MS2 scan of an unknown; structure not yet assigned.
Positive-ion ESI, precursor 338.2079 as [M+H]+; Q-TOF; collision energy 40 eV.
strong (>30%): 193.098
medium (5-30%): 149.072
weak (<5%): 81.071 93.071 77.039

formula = C17H27N3O4
name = rac-(5R,7S)-N-[4-(2-hydroxyethyl)oxan-4-yl]-1,5,7-trimethyl-1H,4H,5H,7H-pyrano[3,4-c]pyrazole-3-carboxamide
smiles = c12c(c(C(=O)NC3(CCO)CCOCC3)nn1C)CC(C)OC2C
